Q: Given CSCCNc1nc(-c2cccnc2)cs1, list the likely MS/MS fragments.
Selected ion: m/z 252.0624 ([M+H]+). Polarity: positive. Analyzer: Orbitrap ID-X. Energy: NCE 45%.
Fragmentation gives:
41.039;0.03
46.995;0.11 = CH3S+
75.026;1.00 = C3H7S+
104.049;0.07
105.045;0.06
106.053;0.03
136.022;0.03
151.032;0.02
162.025;0.05 = C8H6N2S+
176.028;0.21 = C8H6N3S+
177.036;0.72 = C8H7N3S+
178.043;0.17 = C8H8N3S+
190.043;0.16 = C9H8N3S+
191.051;0.10 = C9H9N3S+
204.059;0.08 = C10H10N3S+
252.063;0.08 = C11H14N3S2+
